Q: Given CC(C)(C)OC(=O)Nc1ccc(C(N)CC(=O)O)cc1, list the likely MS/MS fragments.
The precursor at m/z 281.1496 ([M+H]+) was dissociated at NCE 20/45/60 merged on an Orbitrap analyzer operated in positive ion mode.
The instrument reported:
[57.0696,4]
[94.0648,22]
[120.0442,12]
[122.0598,27]
[146.0599,2]
[148.0392,3]
[166.0499,96]
[208.0604,100]
